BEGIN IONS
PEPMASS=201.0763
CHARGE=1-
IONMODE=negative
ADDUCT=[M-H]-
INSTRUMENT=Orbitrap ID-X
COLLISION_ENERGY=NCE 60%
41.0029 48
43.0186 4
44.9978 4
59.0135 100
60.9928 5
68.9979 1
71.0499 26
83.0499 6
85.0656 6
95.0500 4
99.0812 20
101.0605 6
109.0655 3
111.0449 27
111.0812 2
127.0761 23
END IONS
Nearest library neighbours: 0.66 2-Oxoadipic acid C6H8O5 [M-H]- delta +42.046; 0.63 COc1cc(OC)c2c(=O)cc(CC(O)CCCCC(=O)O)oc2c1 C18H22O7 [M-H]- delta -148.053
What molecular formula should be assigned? C9H14O5
What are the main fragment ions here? 111.0449 C6H7O2-; 59.0135 C2H3O2-; 41.0029 C2HO-
Can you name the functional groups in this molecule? carboxylic acid, lactone, alcohol
What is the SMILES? CCC(C)(O)C1(C(=O)O)COC(=O)C1
